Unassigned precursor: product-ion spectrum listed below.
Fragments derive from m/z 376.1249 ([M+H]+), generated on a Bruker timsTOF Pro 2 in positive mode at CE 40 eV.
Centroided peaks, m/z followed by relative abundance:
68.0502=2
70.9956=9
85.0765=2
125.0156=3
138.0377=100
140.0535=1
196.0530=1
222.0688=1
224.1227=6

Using [M+H]+, the arithmetic 376.1249 - 1.0073 gives 375.1176 Da for M.
106 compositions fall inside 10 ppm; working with C19H22ClN3OS (+1.1 ppm; RDBE 10).
Taking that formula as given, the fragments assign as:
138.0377 C7H8NS+, loss of C12H15ClN2O
125.0156 C7H6Cl+, loss of C12H17N3OS; chlorobenzyl
Proposed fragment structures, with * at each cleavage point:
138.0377 *Cc1csc(C2CC2)n1
125.0156 *Cc1ccccc1Cl
This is 2-(2-chlorophenyl)-1-{4-[(2-cyclopropyl-1,3-thiazol-4-yl)methyl]piperazin-1-yl}ethan-1-one (C19H22ClN3OS): O=C(Cc1ccccc1Cl)N1CCN(Cc2csc(C3CC3)n2)CC1
Remember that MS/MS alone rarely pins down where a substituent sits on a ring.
